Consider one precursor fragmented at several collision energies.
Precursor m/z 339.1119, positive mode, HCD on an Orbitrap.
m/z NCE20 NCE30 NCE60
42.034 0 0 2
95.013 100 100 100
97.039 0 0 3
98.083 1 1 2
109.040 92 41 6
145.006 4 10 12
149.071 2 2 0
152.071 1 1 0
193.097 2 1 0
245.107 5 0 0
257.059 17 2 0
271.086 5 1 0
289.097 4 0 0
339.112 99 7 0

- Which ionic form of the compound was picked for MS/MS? [M+H]+
- What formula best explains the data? C14H18N4O4S
- Any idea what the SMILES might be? Cn1cc(S(=O)(=O)N2CCCN(C(=O)c3ccco3)CC2)cn1
